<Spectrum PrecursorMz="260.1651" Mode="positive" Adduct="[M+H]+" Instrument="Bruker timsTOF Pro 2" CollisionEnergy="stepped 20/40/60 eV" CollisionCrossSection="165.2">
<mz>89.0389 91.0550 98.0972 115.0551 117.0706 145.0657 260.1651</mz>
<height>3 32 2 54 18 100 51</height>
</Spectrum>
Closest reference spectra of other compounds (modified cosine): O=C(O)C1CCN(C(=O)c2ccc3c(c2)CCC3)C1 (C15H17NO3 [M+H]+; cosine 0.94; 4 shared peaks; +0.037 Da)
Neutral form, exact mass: 259.1572
Candidate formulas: C9H21N7S (-0.4 ppm), C16H21NO2 (+2.3 ppm), C9H18FN7O (+8.2 ppm); 7 CHNOPSFCl formulas within 10 ppm
Top-ranked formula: C16H21NO2
Determine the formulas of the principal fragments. 145.0657 C10H9O+, 117.0706 C9H9+, 115.0551 C9H7+, 91.0550 C7H7+
Top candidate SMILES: c1(C2CC2)cccc(C(=O)N2CCC(CO)CC2)c1
